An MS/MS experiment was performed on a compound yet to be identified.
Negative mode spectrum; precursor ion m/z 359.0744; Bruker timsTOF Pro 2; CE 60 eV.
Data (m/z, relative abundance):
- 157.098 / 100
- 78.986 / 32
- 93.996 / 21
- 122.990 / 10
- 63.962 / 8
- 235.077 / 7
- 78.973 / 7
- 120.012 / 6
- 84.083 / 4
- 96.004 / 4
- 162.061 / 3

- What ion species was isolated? [M-H]-
- Formula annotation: C14H20N2O5S2
- Proposed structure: CS(=O)(=O)N1CCC(N(CC(=O)O)C(=O)Cc2cccs2)CC1
